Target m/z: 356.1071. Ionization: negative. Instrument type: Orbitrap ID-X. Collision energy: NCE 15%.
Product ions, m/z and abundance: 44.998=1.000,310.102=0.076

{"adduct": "[M+HCOO]-", "candidate_formulas": "C17H17N3OS (-1.1 ppm), C11H16F3N3O4 (-1.3 ppm), C12H20F2NO4P (-2.9 ppm), C10H14FN9S (+3.9 ppm); 20 CHNOPSFCl formulas within 5 ppm", "formula": "C17H17N3OS", "smiles": "Cn1nccc1-c1ccc(CCNC(=O)c2ccsc2)cc1"}
